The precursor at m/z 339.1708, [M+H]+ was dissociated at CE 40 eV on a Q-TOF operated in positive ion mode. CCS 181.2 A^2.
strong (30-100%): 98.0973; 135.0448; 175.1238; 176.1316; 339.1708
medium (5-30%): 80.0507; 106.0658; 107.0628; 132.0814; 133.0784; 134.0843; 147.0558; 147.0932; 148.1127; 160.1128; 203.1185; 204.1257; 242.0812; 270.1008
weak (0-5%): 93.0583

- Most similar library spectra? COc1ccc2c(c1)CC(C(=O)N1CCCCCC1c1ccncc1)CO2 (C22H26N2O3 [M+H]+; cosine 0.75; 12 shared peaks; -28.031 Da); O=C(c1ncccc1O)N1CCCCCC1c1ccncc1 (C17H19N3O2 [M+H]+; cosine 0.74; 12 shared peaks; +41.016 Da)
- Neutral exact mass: 338.1630
- What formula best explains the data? C20H22N2O3
- Key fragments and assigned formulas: 176.1316 C11H16N2+; 175.1238 C11H15N2+; 135.0448 C8H7O2+; 98.0973 C6H12N+; 80.0507 C5H6N+
- Detected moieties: amide, benzene ring, pyridine
- 2D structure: O=C(Cc1ccc2c(c1)OCO2)N1CCCCCC1c1ccncc1
